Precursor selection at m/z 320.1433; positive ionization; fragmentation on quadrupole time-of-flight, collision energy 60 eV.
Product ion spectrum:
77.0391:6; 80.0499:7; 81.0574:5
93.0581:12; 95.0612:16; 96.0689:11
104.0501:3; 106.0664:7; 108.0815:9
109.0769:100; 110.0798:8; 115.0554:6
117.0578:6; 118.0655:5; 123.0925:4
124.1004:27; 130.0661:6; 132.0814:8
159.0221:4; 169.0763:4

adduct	[M+H]+
formula	C16H21N3O2S
fragments	124.1004 C7H12N2+, 109.0769 C6H9N2+, 96.0689 C5H8N2+, 95.0612 C5H7N2+, 93.0581 C6H7N+
smiles	C=CCN(c1ccccc1)S(=O)(=O)c1c(C)nn(CC)c1C
